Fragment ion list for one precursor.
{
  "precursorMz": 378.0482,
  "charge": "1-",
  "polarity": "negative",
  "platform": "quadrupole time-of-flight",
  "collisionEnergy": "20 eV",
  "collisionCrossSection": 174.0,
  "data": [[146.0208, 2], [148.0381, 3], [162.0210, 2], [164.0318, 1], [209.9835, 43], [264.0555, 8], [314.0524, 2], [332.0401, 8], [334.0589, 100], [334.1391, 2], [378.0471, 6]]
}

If [M+HCOO]- is correct, the neutral compound is 378.0482 - 44.9982 = 333.0500 Da.
formula_candidates=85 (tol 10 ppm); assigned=C11H10F3N5O2S; error=-2.2 ppm; rdbe=8
Annotated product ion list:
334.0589 C11H11F3N5O2S-, loss of CO2
148.0381 C6H5F3N-, loss of C6H6N4O4S
Rough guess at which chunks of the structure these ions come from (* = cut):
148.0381 *c1ccc(C(F)(F)F)nc1
ID: O=S(=O)(c1ccc(C(F)(F)F)nc1)N1CCn2cnnc2C1  FORMULA: C11H10F3N5O2S
